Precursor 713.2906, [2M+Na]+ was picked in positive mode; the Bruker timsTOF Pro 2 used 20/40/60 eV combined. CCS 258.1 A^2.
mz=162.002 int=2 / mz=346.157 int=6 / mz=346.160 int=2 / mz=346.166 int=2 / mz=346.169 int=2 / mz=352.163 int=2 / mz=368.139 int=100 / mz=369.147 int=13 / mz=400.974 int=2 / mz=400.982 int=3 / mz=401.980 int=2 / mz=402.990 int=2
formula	C18H23N3O2S
groups	amide; pyridine; piperazine; thiophene
smiles	CC(C)CCC(=O)N1CCN(C(=O)c2cnc3ccsc3c2)CC1
name	4-methyl-1-(4-{thieno[3,2-b]pyridine-6-carbonyl}piperazin-1-yl)pentan-1-one
